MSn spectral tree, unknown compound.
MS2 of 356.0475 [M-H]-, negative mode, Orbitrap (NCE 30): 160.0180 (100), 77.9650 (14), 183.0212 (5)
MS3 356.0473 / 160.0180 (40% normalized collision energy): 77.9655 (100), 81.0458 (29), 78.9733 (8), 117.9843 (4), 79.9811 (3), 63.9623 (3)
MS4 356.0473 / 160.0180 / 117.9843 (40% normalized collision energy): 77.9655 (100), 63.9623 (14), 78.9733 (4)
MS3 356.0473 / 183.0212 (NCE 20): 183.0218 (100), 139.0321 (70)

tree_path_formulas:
C14H15ClN3O4S-, minus C10H9ClO2 gives C4H6N3O2S-, minus C2H4N gives C2H2N2O2S-
C14H15ClN3O4S-, minus C5H7N3O2S gives C9H8ClO2-
{"formula": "C14H16ClN3O4S", "smiles": "Cn1cc(S(=O)(=O)NCC(Cc2cccc(Cl)c2)C(=O)O)cn1"}
